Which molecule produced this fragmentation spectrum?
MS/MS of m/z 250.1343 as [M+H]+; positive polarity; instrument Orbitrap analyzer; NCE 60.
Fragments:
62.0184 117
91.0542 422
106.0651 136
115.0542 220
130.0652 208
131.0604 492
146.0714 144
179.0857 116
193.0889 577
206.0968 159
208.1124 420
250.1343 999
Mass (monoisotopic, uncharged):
249.1266
Parent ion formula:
C16H16N3+
Assigned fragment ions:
193.0889 C14H11N+, 131.0604 C8H7N2+, 91.0542 C7H7+
State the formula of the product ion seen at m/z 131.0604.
C8H7N2+
What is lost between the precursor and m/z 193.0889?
C2H5N2
Any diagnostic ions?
91.0542 = benzyl/tropylium
Formula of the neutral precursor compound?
C16H15N3
How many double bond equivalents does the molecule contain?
11
Which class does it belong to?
Benzazepines / Dibenzazepines
What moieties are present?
aniline nitrogen; guanidine; benzene ring
Structure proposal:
NC1=NCC2c3ccccc3Cc3ccccc3N12
What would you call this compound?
epinastine
